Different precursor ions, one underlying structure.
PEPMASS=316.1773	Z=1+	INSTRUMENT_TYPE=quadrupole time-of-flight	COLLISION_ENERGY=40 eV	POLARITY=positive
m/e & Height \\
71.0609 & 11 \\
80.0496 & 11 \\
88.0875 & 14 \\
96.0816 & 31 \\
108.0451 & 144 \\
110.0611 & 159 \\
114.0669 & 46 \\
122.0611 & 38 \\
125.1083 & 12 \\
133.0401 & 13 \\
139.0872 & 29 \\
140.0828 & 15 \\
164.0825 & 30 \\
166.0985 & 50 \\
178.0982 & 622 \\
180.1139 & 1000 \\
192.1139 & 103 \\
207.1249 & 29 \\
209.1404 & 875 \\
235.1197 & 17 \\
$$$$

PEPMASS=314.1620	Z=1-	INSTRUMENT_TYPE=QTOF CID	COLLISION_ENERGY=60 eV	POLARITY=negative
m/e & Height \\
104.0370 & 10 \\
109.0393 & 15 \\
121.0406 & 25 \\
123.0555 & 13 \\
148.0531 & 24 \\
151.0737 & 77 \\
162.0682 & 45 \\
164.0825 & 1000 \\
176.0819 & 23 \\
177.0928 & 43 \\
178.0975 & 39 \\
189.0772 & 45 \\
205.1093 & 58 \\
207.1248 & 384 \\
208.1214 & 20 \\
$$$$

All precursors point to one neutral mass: 315.1700 from 316.1773 as [M+H]+; 315.1693 from 314.1620 as [M-H]-.
{"formula": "C16H21N5O2", "fragments": "from the [M-H]- precursor, 207.1248 C10H15N4O-; 205.1093 C10H13N4O-; 189.0772 C9H9N4O-; 164.0825 C8H10N3O-; 162.0682 C8H8N3O-", "smiles": "Cc1cc[nH]c1C(=O)N1CCC(c2cc(O)nc(N(C)C)n2)C1"}
